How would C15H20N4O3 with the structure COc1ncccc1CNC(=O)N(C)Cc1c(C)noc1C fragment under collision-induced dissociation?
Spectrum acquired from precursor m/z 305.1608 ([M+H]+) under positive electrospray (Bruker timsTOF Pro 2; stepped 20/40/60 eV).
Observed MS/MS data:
65.039 3
68.050 11 C4H6N+
78.034 3 C5H4N+
92.050 91 C6H6N+
94.065 18 C6H8N+
108.045 3 C6H6NO+
110.060 27 C6H8NO+
122.061 99 C7H8NO+
124.076 4 C7H10NO+
141.103 4 C7H13N2O+
165.067 100 C8H9N2O2+
305.162 30 C15H21N4O3+
Collision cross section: 162.2
